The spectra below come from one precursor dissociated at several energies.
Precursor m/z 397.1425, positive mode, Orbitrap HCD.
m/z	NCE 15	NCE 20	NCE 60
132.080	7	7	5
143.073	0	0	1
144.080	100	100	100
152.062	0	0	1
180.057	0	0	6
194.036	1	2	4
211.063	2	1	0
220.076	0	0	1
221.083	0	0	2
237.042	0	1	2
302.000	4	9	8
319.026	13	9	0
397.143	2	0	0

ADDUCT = [M+H]+
FRAGMENTS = 144.080 C10H10N+
FORMULA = C21H21ClN4O2
SMILES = Cc1cc2cc(CNC(=O)NC3CC(=O)N(c4ccc(Cl)cc4)C3)ccc2[nH]1
